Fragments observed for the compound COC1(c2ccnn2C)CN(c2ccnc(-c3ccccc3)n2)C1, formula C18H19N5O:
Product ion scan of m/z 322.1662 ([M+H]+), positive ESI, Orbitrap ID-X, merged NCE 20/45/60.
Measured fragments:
strong (>30%): 155.0602 [C10H7N2+] 184.0869 [C11H10N3+] 322.1659 [C18H20N5O+]
medium (5-30%): 54.0338 [C3H4N+] 81.0446 [C4H5N2+]
weak (<5%): 128.0494
